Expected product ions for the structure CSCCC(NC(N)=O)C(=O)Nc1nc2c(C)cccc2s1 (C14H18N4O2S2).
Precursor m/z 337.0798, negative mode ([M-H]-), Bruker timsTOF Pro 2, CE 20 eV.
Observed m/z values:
|peak_mz|INTENSITY|
|:-:|:-:|
|294.075|100|
|163.034|16|
|173.040|16|
|320.054|4|
|246.072|3|
|337.081|2|
